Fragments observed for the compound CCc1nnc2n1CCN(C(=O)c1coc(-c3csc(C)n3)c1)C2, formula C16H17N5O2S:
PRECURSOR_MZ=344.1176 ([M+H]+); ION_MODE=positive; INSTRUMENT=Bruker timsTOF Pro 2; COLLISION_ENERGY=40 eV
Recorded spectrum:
**above 30% of base peak** 164.0171 [C8H6NOS+]	192.0117 [C9H6NO2S+]
**5-30%** 136.0214 [C7H6NS+]
**below 5%** 94.9962	194.0085
CCS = 187.6
